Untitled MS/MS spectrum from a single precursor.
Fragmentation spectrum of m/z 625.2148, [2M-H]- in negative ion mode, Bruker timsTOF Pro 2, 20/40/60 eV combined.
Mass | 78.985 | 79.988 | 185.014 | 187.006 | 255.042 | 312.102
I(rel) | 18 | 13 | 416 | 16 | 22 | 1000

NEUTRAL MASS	313.1096
FORMULA	C13H19N3O4S
NAME	N-[2-(4-methanesulfonamidophenoxy)ethyl]azetidine-1-carboxamide
SMILES	CS(=O)(=O)Nc1ccc(OCCNC(=O)N2CCC2)cc1
